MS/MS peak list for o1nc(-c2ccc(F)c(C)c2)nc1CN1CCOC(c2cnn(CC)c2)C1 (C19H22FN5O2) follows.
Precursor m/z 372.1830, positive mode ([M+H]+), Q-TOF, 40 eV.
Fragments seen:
98.0601 13
109.0764 100
121.0763 13
123.0921 50
137.1055 17
139.0867 14
150.1031 35
194.1294 65
CCS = 189.8
